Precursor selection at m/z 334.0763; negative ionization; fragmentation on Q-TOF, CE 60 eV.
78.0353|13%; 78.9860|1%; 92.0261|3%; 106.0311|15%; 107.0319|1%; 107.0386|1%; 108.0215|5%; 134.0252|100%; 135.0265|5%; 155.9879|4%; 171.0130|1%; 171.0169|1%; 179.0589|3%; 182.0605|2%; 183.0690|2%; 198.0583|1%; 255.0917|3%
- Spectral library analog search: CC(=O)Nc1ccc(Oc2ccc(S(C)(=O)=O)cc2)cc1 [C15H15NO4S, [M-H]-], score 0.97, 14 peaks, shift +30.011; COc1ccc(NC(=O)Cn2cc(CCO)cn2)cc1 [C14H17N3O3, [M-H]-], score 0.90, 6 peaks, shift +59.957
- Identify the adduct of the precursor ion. [M-H]-
- Candidate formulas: C11H20F3NO3S2 (-0.3 ppm), C16H17NO5S (+2.5 ppm), C9H17F4N5S2 (-7.7 ppm), C13H19Cl2N3O3 (+9.6 ppm), C20H17NS2 (+10.0 ppm); 79 CHNOPSFCl formulas within 10 ppm
- Best-fit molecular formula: C16H17NO5S
- Ion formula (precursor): C16H16NO5S-
- Fragment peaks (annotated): 179.0589 C9H9NO3-, 155.9879 C6H4O3S-, 134.0252 C7H4NO2-, 106.0311 C6H4NO-, 92.0261 C6H4O-, 78.0353 C5H4N-
- From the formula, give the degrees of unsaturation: 9
- Enter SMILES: COCC(=O)Nc1ccc(Oc2ccc(S(C)(=O)=O)cc2)cc1
- Identified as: N-[4-(4-methanesulfonylphenoxy)phenyl]-2-methoxyacetamide
